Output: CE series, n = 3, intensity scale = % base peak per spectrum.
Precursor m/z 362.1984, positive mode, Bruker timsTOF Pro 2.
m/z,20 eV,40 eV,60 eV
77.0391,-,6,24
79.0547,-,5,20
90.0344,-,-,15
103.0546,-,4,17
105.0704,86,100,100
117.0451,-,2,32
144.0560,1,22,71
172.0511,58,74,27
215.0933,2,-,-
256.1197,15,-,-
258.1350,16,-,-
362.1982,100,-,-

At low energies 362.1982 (C21H24N5O+) dominates the spectrum; 105.0704 (C8H9+) does so at high energies.
ADDUCT	[M+H]+
FRAGMENTS	258.1350 C13H16N5O+; 256.1197 C13H14N5O+; 172.0511 C9H6N3O+; 144.0560 C8H6N3+; 105.0704 C8H9+; 103.0546 C8H7+; 90.0344 C6H4N+; 79.0547 C6H7+
FORMULA	C21H23N5O
SMILES	Cc1ccccc1CN1CCN(C(=O)c2ccc(-c3ncn[nH]3)cc2)CC1
